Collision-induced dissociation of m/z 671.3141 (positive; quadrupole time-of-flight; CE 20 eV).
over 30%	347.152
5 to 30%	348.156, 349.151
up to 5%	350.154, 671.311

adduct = [2M+Na]+
formula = C15H24N4O2S
